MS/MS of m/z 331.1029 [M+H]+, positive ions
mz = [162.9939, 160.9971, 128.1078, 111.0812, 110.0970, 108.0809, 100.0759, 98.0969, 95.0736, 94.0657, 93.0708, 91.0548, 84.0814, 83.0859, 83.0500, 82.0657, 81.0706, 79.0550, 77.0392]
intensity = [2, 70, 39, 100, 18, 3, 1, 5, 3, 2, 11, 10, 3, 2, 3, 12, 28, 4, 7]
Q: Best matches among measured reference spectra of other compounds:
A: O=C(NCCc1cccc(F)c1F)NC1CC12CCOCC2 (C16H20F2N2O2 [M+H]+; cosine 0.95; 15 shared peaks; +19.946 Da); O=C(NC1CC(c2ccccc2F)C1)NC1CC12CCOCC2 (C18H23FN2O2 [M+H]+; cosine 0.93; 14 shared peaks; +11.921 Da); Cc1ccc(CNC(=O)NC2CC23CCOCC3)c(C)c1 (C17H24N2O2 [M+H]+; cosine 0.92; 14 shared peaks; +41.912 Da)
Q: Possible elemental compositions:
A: C10H15ClN8O3 (+0.2 ppm), C8H17ClF2N8S (+0.8 ppm), C15H17ClF2N2O2 (+2.9 ppm); 75 CHNOPSFCl formulas within 10 ppm
Q: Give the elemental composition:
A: C15H17ClF2N2O2
Q: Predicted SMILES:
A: C(=O)(NCc1cc(F)c(Cl)cc1F)NC1CC12CCOCC2
Q: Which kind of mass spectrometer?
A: Bruker timsTOF Pro 2
Q: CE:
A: 40 eV
Q: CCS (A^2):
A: 170.7
